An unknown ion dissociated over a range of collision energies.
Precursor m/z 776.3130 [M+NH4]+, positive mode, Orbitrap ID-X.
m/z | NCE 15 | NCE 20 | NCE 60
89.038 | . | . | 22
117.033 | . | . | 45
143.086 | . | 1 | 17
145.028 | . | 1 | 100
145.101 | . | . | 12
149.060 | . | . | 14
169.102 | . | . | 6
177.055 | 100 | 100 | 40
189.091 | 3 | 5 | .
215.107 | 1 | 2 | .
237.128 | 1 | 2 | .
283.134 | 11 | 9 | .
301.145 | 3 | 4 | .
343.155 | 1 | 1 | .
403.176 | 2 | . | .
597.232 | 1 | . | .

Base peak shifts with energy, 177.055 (C10H9O3+) first, then 145.028 (C9H5O2+) at the top of the ramp.
Q: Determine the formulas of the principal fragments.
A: 283.134 C18H19O3+, 177.055 C10H9O3+, 149.060 C9H9O2+, 145.101 C11H13+, 145.028 C9H5O2+, 143.086 C11H11+, 117.033 C8H5O+, 89.038 C7H5+
Q: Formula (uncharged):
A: C38H46O16
Q: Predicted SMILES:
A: COc1cc(C=CC(=O)OC2CC(OC(C)=O)C(OC(C)=O)C3C2CCC2C(=O)OC(c4ccoc4)CC23C)ccc1OC1OC(CO)C(O)C(O)C1O
